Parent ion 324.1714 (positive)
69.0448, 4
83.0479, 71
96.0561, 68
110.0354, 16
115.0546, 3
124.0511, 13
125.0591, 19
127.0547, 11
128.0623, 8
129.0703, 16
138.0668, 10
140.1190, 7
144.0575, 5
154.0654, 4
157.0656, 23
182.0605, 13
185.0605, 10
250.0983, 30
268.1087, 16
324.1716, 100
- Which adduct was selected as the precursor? [M+H]+
- What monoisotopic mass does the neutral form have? 323.1634
- Identify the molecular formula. C19H21N3O2
- Anyone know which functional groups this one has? amide; benzene ring; pyrazole
- Structure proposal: CC(C)Cn1nccc1NC(=O)COc1cccc2ccccc12
- MS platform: Bruker timsTOF Pro 2
- Which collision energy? stepped 20/40/60 eV
- Collision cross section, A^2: 172.9
